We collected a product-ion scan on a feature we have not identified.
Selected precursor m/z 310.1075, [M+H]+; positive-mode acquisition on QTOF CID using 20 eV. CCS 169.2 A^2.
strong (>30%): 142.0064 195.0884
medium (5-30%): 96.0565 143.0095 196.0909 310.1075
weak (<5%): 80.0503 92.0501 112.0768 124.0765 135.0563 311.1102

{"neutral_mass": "309.0993", "precursor_ion": "C13H17ClN5O2+", "fragments": "195.0884 C8H11N4O2+; 142.0064 C6H5ClNO+; 112.0768 C6H10NO+; 96.0565 C4H6N3+; 92.0501 C6H6N+", "formula": "C13H16ClN5O2", "rdbe": "8", "groups": "amide; methoxy; pyrrolidine; aryl chloride", "smiles": "COC1CN(C(=O)c2cc(Cl)cn2C)CC1c1c[nH]nn1"}
